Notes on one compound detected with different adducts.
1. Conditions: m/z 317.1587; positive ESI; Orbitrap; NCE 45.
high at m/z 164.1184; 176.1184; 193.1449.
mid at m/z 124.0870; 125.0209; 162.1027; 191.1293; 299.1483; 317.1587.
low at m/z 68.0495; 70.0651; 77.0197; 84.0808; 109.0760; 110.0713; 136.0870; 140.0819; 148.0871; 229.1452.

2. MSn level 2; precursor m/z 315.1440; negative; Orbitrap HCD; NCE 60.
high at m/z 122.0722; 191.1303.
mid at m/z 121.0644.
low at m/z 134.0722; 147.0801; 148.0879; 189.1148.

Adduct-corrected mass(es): 316.1514 from 317.1587 as [M+H]+, 316.1513 from 315.1440 as [M-H]-.
- Provide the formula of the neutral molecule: C14H19F3N4O
- Formula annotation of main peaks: from the [M+H]+ precursor, 193.1449 C10H17N4+, 191.1293 C10H15N4+, 176.1184 C10H14N3+, 164.1184 C9H14N3+, 162.1027 C9H12N3+
- Translate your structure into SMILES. O=C(CCC(F)(F)F)N1CCCC(c2n[nH]c(C3CC3)n2)C1
